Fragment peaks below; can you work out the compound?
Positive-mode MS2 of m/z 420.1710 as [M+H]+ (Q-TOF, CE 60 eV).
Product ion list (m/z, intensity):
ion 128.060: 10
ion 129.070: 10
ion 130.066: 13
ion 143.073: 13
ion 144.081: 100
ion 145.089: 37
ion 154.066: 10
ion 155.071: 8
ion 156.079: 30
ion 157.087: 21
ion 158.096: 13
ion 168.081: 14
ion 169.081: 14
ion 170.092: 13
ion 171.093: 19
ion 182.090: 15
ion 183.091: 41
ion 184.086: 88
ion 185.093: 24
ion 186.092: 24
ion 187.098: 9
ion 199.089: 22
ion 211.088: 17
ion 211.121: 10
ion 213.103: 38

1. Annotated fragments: 211.121 C9H15N4O2+, 211.088 C13H11N2O+, 183.091 C12H11N2+, 130.066 C9H8N+
2. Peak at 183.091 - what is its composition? C12H11N2+
3. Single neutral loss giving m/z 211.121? C10H11NO2S
4. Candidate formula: C19H25N5O4S
5. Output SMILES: Cc1c(C(=O)N2CCOCC2C)nnn1-c1cccc2c1CCN(S(C)(=O)=O)C2
